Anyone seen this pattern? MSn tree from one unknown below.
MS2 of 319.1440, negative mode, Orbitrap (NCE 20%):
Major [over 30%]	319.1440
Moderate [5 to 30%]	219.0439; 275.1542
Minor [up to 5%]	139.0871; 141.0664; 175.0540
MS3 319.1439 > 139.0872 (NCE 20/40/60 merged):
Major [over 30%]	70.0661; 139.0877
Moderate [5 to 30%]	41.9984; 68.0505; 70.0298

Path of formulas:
C12H23N4O4S- -(C5H12N2O3S)-> C7H11N2O-
Which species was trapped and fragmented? [M-H]-. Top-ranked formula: C12H24N4O4S. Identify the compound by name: 2-{4-[(4-methylpiperazin-1-yl)sulfonyl]piperazin-1-yl}propanoic acid. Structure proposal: CC(C(=O)O)N1CCN(S(=O)(=O)N2CCN(C)CC2)CC1.
